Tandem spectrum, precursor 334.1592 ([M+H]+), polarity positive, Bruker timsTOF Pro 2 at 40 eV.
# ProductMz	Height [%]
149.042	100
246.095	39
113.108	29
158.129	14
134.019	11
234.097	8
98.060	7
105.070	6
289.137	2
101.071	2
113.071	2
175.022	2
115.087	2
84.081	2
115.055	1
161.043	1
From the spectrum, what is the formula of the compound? C17H23N3O2S
Identify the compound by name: 2-[4-(6-methyl-2,3-dihydro-1-benzothiophene-2-carbonyl)-1,4-diazepan-1-yl]acetamide
Structure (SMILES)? Cc1ccc2c(c1)SC(C(=O)N1CCCN(CC(N)=O)CC1)C2
